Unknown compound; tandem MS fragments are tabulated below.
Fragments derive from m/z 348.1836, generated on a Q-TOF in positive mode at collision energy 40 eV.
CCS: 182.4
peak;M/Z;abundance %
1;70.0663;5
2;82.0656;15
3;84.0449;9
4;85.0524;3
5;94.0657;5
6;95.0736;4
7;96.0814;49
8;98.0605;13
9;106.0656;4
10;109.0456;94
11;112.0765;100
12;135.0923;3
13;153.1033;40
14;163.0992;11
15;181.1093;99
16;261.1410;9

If [M+H]+ is correct, the neutral compound is 348.1836 - 1.0073 = 347.1763 Da.
40 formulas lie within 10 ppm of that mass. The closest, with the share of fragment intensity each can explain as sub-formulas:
C17H22FN5O2 +1.6 ppm, 100%
C14H23F2N5O3 -1.6 ppm, 100%
C15H27FN3O3P -3.1 ppm, 100%
C16H27ClFN3O2 -3.6 ppm, 100%
C14H26FN5O2S -8.1 ppm, 100%
While C17H22FN5O2 and C14H23F2N5O3 explain an equal share of the peaks, the assignment goes to C17H22FN5O2 (+1.6 ppm, RDBE 9).
Main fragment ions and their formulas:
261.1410 C15H18FN2O+, loss of C2H5N3O
112.0765 C6H10NO+, loss of C11H13FN4O
109.0456 C7H6F+, loss of C10H17N5O2; fluorobenzyl
98.0605 C5H8NO+, loss of C12H15FN4O
96.0814 C6H10N+, loss of C11H13FN4O2
84.0449 C4H6NO+, loss of C13H17FN4O
82.0656 C5H8N+, loss of C12H15FN4O2
Interpreted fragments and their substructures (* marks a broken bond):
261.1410 *CC1(*)CCN(CC(=O)N(C)Cc2ccc(F)cc2)C1
112.0765 *CN1CCC(O)(C*)C1
109.0456 *Cc1ccc(F)cc1
Structure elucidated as CN(Cc1ccc(F)cc1)C(=O)CN1CCC(O)(Cn2ccnn2)C1; its formula is C17H22FN5O2.
